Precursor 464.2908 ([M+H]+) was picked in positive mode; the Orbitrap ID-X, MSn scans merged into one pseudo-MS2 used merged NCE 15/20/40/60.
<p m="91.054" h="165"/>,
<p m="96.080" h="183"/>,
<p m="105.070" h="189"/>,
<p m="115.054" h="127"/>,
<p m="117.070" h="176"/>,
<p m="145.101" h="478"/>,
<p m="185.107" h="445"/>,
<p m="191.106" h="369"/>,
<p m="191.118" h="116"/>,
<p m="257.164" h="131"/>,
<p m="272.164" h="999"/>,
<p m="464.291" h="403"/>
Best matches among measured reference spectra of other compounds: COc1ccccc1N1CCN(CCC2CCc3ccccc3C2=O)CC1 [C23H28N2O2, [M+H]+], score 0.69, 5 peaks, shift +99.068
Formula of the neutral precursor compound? C28H37N3O3
Functional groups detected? carboxylic acid, tertiary amine, benzene ring, piperidine, imidazole
What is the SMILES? CCOCCn1c(C2CCN(CCc3ccc(C(C)(C)C(=O)O)cc3)CC2)nc2ccccc21
Which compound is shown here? Bilastine
